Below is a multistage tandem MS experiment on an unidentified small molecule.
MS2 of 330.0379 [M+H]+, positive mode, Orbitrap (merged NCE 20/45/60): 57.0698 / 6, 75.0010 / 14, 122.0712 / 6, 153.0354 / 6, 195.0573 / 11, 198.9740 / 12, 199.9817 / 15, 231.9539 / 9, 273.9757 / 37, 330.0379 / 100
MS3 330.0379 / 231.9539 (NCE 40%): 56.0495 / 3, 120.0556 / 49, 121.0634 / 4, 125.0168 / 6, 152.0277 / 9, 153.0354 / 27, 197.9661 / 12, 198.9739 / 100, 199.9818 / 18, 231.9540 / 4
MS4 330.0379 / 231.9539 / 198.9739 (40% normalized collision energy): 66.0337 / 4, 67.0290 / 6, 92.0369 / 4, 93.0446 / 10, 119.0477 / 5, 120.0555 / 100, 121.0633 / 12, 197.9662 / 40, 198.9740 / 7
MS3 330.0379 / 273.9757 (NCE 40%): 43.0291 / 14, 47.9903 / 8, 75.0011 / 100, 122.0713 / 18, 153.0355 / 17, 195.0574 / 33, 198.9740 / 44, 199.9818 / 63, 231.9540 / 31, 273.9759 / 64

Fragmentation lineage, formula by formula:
C11H17BrN5S+, minus C4H8 gives C7H9BrN5S+
Formula: C11H16BrN5S
Smiles: Cc1c(Br)c(-c2nnc(NCC(C)C)s2)nn1C
